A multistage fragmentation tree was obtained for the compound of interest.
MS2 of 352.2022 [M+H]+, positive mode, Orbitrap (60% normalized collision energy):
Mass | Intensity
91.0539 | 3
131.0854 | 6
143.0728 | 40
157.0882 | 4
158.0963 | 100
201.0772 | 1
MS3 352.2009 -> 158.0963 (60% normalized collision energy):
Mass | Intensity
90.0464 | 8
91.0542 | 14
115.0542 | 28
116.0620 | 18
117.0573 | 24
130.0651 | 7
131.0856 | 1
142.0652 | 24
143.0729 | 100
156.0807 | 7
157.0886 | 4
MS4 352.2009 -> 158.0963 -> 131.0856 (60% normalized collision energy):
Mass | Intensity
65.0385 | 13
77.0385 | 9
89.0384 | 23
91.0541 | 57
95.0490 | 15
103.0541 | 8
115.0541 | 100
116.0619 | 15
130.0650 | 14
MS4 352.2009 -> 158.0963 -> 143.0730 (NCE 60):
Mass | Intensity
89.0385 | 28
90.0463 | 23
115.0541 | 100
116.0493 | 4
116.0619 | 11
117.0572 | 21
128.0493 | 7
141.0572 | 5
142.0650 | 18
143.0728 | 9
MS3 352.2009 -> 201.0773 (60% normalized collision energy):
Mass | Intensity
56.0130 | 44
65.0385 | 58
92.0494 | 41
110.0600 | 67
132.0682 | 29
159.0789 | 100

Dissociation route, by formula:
C21H26N3O2+ -(C10H14N2O2)-> C11H12N+ -(CHN)-> C10H11+
C21H26N3O2+ -(C10H14N2O2)-> C11H12N+ -(CH3)-> C10H9N+
Chemical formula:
C21H25N3O2
Suggested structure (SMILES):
Cc1cccc2c(CCN3C(=O)C4CC5CCCCC5N4C3=O)c[nH]c12
